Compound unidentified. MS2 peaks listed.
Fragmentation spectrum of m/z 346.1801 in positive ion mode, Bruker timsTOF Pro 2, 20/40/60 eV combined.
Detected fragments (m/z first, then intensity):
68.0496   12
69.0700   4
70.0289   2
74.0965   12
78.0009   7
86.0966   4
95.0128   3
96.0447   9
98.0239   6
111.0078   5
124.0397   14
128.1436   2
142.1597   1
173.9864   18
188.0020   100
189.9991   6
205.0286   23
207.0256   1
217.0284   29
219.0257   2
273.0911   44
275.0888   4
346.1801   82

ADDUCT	[M+H]+
FORMULA	C15H27N3O4S
SMILES	CCN(CC)C(CNC(=O)c1ccc(S(=O)(=O)NC)o1)C(C)C
